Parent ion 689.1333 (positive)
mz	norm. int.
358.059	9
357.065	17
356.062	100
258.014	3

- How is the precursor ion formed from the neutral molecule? [2M+Na]+
- Molecular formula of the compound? C14H15N5OS2
- Contained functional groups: thioether, thiazole, pyrimidine
- Best-matching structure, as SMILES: CCc1nnc(C(C)SCc2csc(-c3ncccn3)n2)o1
- MS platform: Bruker timsTOF Pro 2
- Which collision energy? 20/40/60 eV combined
- Collision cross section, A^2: 238.4
